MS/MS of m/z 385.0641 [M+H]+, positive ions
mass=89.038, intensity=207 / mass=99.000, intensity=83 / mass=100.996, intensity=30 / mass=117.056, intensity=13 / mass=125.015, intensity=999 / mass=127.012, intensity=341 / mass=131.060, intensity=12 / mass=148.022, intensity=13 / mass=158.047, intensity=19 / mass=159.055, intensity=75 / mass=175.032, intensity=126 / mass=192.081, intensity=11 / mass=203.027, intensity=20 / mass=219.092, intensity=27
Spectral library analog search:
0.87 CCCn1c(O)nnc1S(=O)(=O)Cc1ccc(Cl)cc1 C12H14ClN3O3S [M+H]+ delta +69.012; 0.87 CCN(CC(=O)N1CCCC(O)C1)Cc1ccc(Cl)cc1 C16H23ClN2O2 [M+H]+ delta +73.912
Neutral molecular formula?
C17H13ClN6OS
What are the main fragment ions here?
125.015 C7H6Cl+, 89.038 C7H5+
What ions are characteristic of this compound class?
125.015 = chlorobenzyl
RDBE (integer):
14
Identify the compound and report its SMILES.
O=C(CSc1nc2ccccc2c2nnnn12)NCc1ccccc1Cl
Instrument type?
Bruker timsTOF Pro 2
Energy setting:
60 eV
CCS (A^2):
179.1
